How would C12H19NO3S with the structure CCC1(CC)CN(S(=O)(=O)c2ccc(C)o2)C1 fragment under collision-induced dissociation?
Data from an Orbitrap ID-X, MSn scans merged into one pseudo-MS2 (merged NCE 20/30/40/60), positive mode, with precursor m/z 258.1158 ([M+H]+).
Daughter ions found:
m/z & intensity [%] & annotation \\
41.0386 & 5 & C3H5+ \\
43.0179 & 24 &  \\
53.0385 & 51 & C4H5+ \\
55.0541 & 12 & C4H7+ \\
69.0334 & 22 & C4H5O+ \\
69.0697 & 2 & C5H9+ \\
79.0210 & 2 &  \\
81.0334 & 4 & C5H5O+ \\
95.0489 & 2 &  \\
97.0283 & 91 &  \\
97.1009 & 4 & C7H13+ \\
112.1120 & 2 & C7H14N+ \\
144.9953 & 100 & C5H5O3S+ \\
174.0219 & 27 & C6H8NO3S+ \\
258.1160 & 21 & C12H20NO3S+ \\
